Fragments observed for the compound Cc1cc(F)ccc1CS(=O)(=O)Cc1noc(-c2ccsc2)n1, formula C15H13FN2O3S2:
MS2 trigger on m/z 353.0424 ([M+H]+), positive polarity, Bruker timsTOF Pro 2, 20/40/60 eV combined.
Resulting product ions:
77.039 5
103.055 8
110.990 4
123.061 100
